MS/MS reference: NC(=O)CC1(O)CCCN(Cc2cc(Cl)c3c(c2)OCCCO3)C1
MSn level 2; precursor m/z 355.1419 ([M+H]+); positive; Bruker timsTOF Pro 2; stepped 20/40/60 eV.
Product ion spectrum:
105.0710:2[C8H9+] 133.0657:3[C9H9O+] 138.9954:2[C7H4ClO+] 157.0061:8[C7H6ClO2+] 169.0060:36[C8H6ClO2+] 197.0373:100[C10H10ClO2+] 337.1318:3[C17H22ClN2O3+] 355.1423:65[C17H24ClN2O4+]
